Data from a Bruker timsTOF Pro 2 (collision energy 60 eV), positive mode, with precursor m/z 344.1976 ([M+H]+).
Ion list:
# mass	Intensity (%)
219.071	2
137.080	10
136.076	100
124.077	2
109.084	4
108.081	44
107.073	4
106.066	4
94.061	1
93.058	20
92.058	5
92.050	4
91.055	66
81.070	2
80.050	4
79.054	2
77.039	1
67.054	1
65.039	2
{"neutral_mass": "343.1896", "formula": "C19H25N3O3", "rdbe": "9", "smiles": "COCCN(Cc1ccccc1)C(=O)NCc1c(C)cc(C)[nH]c1=O"}
